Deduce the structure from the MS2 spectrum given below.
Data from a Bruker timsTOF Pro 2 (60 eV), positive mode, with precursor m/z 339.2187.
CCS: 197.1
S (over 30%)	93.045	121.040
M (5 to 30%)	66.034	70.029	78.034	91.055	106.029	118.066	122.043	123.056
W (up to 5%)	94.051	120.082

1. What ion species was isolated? [M+H]+
2. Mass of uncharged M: 338.2107
3. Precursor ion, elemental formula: C20H27N4O+
4. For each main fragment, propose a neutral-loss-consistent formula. 123.056 C6H7N2O+, 121.040 C6H5N2O+, 93.045 C5H5N2+, 78.034 C5H4N+, 66.034 C4H4N+
5. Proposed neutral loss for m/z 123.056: C14H20N2
6. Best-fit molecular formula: C20H26N4O
7. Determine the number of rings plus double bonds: 10
8. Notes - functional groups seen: amide, aniline nitrogen, benzene ring, pyridine, piperazine
9. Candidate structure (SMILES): Cc1cccc(N2CCN(C(=O)c3ccc(NC(C)C)nc3)CC2)c1
